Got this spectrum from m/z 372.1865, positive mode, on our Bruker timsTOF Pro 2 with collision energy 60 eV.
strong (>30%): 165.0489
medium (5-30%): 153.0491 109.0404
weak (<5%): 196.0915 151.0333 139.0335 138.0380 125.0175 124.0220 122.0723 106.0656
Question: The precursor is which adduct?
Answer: [M+H]+
Question: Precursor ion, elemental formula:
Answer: C19H26N5OS+
Question: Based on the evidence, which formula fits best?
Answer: C19H25N5OS
Question: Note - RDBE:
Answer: 10
Question: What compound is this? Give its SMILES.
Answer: Cc1cn2c(CN(C)C(=O)c3cc(C)n(C(C)C4CC4)n3)c(C)nc2s1
